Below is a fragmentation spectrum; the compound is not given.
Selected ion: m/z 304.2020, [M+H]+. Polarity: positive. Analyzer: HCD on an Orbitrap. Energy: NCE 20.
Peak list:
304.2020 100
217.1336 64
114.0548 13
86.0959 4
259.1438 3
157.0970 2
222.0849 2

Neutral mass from [M+H]+: 304.2020 - 1.0073 = 303.1947 Da.
5 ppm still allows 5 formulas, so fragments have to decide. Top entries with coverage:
C17H25N3O2 +0.2 ppm, 93%
C10H25N9S -2.1 ppm, 0%
C12H26ClN7 +3.0 ppm, 72%
C14H26FN3O3 -3.6 ppm, 18%
Anyone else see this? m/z 114.0548 fits C5H8NO2+ from C17H25N3O2 but nothing from C12H26ClN7.
Top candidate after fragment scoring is C17H25N3O2 at +0.2 ppm with RDBE 7.
Going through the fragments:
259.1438 C15H19N2O2+, loss of C2H7N
217.1336 C13H17N2O+, loss of morpholine (C4H9NO)
114.0548 C5H8NO2+, loss of C12H18N2
Bond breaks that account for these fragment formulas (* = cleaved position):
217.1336 *C(=O)N1CCN(c2ccc(C)cc2C)CC1
114.0548 *C(=O)N1CCOCC1
Compound: C1CN(c2ccc(C)cc2C)CCN1C(=O)N1CCOCC1; Formula: C17H25N3O2
